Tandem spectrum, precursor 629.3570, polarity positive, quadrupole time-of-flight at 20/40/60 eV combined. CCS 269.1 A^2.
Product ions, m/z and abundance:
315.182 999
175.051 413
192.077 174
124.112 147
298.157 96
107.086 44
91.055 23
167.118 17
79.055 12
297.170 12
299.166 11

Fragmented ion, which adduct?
[2M+H]+
Neutral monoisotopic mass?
314.1743
Formula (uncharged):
C17H22N4O2
Formula, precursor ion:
C34H45N8O4+
Major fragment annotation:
315.182 C17H23N4O2+; 192.077 C9H10N3O2+; 175.051 C9H7N2O2+
Suggested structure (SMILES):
Cn1cc(-c2ccoc2C(=O)NC2CCC3(CC2)CC3N)cn1
